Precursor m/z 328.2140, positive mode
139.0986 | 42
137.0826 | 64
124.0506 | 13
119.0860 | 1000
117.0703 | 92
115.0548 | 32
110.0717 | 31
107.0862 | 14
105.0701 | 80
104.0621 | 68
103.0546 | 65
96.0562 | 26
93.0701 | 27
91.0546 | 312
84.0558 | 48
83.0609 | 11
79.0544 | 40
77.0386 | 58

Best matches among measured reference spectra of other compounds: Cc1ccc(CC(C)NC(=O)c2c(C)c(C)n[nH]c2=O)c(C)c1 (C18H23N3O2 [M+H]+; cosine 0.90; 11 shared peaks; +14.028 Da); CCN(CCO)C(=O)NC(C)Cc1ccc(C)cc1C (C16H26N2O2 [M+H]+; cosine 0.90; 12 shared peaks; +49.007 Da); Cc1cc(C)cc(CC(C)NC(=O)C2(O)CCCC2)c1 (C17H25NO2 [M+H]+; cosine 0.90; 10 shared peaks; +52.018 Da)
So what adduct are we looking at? [M+H]+
Formulas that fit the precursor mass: C18H25N5O (+2.5 ppm), C15H31F2NO2S (+7.2 ppm), C15H29N5OS (-7.8 ppm); 17 CHNOPSFCl formulas within 10 ppm
Identify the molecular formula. C18H25N5O
Which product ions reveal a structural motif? 91.0546 = benzyl/tropylium, 77.0386 = phenyl
Groups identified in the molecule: urea; benzene ring
Molecular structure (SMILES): Cc1cc(C)cc(CC(C)NC(=O)N2CCn3nc(C)nc3C2)c1
Instrument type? Bruker timsTOF Pro 2
CE: 60 eV
CCS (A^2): 175.9
